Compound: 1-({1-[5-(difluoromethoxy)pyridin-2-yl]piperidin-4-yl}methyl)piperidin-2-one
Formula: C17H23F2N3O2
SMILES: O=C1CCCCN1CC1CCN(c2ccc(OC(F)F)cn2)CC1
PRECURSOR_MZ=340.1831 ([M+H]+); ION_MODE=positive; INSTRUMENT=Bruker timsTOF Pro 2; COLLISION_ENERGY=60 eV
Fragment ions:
[84.0810,100], [123.0558,66], [144.0264,32], [173.0530,84], [185.0528,16], [187.0687,28], [211.0686,19], [241.1153,25]
Collision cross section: 175.3
